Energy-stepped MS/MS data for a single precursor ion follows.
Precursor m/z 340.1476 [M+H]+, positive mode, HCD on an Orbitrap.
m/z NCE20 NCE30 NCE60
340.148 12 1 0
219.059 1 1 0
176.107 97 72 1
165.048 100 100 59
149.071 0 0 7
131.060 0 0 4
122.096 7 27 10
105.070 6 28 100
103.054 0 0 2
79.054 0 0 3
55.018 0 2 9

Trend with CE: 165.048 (C8H9N2S+) dominant early, 105.070 (C8H9+) dominant late.
fragments	176.107 C11H14NO+; 165.048 C8H9N2S+; 122.096 C8H12N+; 105.070 C8H9+
formula	C19H21N3OS
smiles	C(CSc1nc(C)cc(C)c1C#N)C(=O)NCCc1ccccc1
